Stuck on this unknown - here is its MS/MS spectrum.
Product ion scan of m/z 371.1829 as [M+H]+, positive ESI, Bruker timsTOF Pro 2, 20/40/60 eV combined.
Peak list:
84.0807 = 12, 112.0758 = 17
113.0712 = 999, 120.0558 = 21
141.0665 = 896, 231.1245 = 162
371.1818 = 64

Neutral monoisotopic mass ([M+H]+): 371.1829 - 1.0073 = 370.1756 Da
The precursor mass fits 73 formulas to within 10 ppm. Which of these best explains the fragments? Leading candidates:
C18H22N6O3 +0.8 ppm, 100%
C18H30N2O2S2 +2.0 ppm, 100%
C15H23FN6O4 -2.3 ppm, 100%
C13H23ClN10O +3.1 ppm, 100%
C17H26N2O7 +4.4 ppm, 100%
Candidates C18H22N6O3 and C17H26N2O7 share identical fragment coverage; final call C18H22N6O3 (+0.8 ppm, RDBE 11).
Major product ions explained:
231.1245 C12H15N4O+, loss of C6H8N2O2
141.0665 C6H9N2O2+, loss of C12H14N4O
113.0712 C5H9N2O+, loss of C13H14N4O2
Which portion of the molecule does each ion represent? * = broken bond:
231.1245 *N1CCC(c2nc(-c3ccccn3)no2)CC1
141.0665 *C(=O)CN1CCCNC1=O
113.0712 *CN1CCCNC1=O
Solution: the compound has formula C18H22N6O3 and SMILES O=C(CN1CCCNC1=O)N1CCC(c2nc(-c3ccccn3)no2)CC1.
